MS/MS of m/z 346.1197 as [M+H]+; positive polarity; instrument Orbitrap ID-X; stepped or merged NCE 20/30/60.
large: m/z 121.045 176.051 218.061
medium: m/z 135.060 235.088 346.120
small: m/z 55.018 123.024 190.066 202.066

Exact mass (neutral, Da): 345.1125. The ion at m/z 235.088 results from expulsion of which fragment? C5H5NO2. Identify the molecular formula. C17H16FN3O4. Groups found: amide, imide, benzene ring, aryl fluoride. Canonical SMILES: O=C(CCc1ncc(-c2ccc(F)cc2)o1)NC1CCC(=O)NC1=O.
